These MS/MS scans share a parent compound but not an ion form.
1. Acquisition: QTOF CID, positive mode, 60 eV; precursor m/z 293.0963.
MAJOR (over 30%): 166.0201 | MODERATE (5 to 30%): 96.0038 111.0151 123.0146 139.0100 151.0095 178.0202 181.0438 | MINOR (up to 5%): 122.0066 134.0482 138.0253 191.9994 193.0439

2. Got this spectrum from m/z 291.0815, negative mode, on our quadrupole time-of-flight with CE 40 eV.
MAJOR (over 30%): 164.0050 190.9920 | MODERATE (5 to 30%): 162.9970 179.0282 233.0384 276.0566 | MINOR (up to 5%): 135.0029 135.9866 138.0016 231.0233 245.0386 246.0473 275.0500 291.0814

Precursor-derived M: 292.0890 from 293.0963 as [M+H]+; 292.0888 from 291.0815 as [M-H]-.
- Formula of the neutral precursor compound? C14H16N2O3S
- Annotated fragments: from the [M+H]+ precursor, 181.0438 C8H9N2OS+, 178.0202 C8H6N2OS+, 166.0201 C7H6N2OS+, 151.0095 C7H5NOS+, 123.0146 C6H5NS+
- Report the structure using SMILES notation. c1(NC(=O)C2CCCOC2)nc2c(OC)cccc2s1
